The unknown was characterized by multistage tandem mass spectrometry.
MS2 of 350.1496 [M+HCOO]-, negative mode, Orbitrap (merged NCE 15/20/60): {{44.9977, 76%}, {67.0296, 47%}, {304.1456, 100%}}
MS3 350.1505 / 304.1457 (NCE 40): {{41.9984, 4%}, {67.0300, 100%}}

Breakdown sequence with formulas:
C20H20N3O3-, minus CH2O2 gives C19H18N3O-
FORMULA: C19H19N3O
SMILES: O=C(NCCCn1ccnc1)c1ccc(-c2ccccc2)cc1
